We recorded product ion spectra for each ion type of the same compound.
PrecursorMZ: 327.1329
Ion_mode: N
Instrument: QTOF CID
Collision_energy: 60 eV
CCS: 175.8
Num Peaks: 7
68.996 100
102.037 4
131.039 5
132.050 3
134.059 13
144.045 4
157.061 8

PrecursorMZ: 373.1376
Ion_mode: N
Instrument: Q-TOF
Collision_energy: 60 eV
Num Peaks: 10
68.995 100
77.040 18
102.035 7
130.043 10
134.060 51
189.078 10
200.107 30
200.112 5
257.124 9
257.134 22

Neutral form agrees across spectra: 328.1402 from 327.1329 as [M-H]-, 328.1394 from 373.1376 as [M+HCOO]-.
- Which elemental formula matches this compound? C16H19F3N2O2
- Can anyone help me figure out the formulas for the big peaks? from the [M-H]- precursor, 144.045 C9H6NO-, 134.059 C8H8NO-, 68.996 CF3-
- Top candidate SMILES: CNC(=O)c1cccc(C(=O)NC2(C(F)(F)F)CCCCC2)c1
